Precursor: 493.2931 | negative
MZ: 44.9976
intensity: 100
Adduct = [M+HCOO]-
Formula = C26H36N6O
Name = N-(1-BENZYLPIPERIDIN-4-YL)-1-[4-(PYRROLIDIN-1-YL)PYRIMIDIN-5-YL]PIPERIDINE-4-CARBOXAMIDE
Smiles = O=C(NC1CCN(Cc2ccccc2)CC1)C1CCN(c2cncnc2N2CCCC2)CC1
Instrument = Orbitrap ID-X
Collision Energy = NCE 60
